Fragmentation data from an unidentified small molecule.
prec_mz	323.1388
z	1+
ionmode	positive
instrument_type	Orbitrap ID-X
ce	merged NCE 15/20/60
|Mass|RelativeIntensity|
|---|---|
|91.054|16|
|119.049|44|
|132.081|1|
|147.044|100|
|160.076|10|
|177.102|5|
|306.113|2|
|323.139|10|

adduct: [M+H]+
precursor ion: C19H19N2O3+
fragments: 177.102 C10H13N2O+, 160.076 C10H10NO+, 147.044 C9H7O2+, 119.049 C8H7O+, 91.054 C7H7+
neutral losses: C9H6O2 (a coumaroyl unit) to 177.102
formula: C19H18N2O3
rdbe: 12
class: Organoheterocyclic compounds > Indoles and derivatives
smiles: C(=CC(=O)NCCc1c[nH]c2ccc(O)cc12)c1ccc(O)cc1
name: N-(p-Coumaroyl) Serotonin
